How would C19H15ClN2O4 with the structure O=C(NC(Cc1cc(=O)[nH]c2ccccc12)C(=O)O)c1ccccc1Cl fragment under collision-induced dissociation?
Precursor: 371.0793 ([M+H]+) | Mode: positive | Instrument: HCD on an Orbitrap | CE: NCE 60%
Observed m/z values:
138.9942 100.0 (C7H4ClO+)
216.0654 82.7 (C12H10NO3+)
170.0598 75.1 (C11H8NO+)
198.0547 21.4 (C12H8NO2+)
172.0755 9.9 (C11H10NO+)
154.0649 9.7 (C11H8N+)
142.0649 8.0 (C10H8N+)
180.0443 6.6 (C12H6NO+)
171.0676 4.7
129.0100 3.6
115.0541 3.0
159.0678 2.5
156.0208 2.3 (C7H7ClNO+)
